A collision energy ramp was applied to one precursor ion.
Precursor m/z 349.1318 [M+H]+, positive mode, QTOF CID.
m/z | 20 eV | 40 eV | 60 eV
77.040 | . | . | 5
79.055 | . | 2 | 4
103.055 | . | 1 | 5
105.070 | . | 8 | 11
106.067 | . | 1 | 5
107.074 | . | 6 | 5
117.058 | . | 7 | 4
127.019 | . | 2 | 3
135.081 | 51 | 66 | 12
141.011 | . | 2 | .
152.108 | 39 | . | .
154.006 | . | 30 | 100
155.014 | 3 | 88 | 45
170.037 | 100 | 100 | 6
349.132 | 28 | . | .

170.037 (C8H9ClNO+) is most intense at low collision energy but is overtaken by 154.006 (C7H5ClNO+) at high collision energy.
Formula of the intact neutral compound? C18H21ClN2O3. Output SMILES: COc1ccc(CCNC(=O)CNc2cc(Cl)ccc2OC)cc1.
